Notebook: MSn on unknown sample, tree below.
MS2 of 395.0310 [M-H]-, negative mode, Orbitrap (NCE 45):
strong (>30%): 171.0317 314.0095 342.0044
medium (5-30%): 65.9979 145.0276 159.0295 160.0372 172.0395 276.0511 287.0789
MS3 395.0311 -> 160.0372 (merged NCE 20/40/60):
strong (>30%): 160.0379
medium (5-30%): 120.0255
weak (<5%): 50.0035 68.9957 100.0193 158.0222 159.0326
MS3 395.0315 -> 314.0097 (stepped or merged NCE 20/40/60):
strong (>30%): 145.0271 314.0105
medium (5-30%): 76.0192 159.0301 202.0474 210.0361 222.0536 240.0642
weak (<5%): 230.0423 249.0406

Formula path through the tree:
C17H10F3N2O4S- -(C10H5NO4S)-> C7H5F3N-
Question: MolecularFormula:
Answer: C17H11F3N2O4S
Question: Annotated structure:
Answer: O=S(=O)(Nc1cccc(C(F)(F)F)c1)c1ccc2c(c1)-c1oncc1CO2
Question: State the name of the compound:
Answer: N-[3-(trifluoromethyl)phenyl]-4H-chromeno[3,4-d][1,2]oxazole-8-sulfonamide
